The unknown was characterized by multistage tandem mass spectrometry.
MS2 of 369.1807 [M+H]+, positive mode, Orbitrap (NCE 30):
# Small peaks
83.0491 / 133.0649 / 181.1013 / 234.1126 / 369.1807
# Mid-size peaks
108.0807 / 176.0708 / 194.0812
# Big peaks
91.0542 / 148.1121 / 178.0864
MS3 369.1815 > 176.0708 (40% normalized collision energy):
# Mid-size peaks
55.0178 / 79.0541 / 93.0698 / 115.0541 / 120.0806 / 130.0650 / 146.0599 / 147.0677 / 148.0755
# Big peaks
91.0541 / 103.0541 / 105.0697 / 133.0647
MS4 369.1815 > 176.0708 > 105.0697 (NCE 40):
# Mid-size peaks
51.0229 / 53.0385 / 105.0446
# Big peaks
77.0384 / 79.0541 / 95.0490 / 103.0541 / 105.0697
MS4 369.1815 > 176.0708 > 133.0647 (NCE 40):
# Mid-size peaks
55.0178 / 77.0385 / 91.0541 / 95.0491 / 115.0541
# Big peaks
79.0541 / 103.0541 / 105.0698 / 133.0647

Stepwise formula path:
C21H25N2O4+ -(C11H15NO2)-> C10H10NO2+ -(CHNO)-> C9H9O+
FORMULA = C21H24N2O4
SMILES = CC1(C)OC(C(=O)NCc2ccccc2)C(C(=O)NCc2ccccc2)O1
